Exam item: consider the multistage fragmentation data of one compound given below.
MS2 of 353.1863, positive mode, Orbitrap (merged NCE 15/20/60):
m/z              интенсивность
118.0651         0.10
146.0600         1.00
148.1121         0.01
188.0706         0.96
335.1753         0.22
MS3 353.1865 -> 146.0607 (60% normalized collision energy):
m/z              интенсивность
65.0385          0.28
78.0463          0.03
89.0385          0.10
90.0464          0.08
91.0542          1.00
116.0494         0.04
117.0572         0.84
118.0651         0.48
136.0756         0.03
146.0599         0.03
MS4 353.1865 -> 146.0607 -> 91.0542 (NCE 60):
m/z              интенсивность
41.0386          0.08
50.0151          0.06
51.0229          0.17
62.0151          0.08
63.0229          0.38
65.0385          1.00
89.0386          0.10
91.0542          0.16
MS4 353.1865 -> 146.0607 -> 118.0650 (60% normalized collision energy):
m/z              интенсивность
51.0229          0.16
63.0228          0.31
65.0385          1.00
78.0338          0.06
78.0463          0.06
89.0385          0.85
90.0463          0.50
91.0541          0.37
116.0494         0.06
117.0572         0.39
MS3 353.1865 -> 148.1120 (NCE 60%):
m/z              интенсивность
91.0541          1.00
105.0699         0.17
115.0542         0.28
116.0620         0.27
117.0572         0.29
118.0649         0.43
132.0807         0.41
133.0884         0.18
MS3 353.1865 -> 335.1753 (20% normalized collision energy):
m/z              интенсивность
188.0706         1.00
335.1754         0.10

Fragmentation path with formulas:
C21H25N2O3+ -(C12H17NO2)-> C9H8NO+ -(C2HNO)-> C7H7+
C21H25N2O3+ -(C12H17NO2)-> C9H8NO+ -(CO)-> C8H8N+
C21H25N2O3+ -(C11H11NO3)-> C10H14N+
C21H25N2O3+ -(H2O)-> C21H23N2O2+
Adduct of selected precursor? [M+H]+
Formula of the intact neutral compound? C21H24N2O3
Can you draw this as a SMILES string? CC(=O)N1CCc2cc(C(=O)NCC(O)c3cc(C)cc(C)c3)ccc21
